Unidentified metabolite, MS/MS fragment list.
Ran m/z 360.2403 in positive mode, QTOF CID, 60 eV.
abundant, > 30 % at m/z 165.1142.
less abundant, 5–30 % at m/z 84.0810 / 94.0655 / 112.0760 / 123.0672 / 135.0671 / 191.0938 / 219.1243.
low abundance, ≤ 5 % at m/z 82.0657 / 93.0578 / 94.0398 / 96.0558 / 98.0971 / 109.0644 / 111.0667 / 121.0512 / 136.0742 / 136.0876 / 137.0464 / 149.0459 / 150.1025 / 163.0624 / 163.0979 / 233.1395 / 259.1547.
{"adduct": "[M+H]+", "formula": "C19H29N5O2", "smiles": "C(=O)(Nc1cncnc1N1CCCC1)C1CCN(C(=O)C(C)(C)C)CC1"}
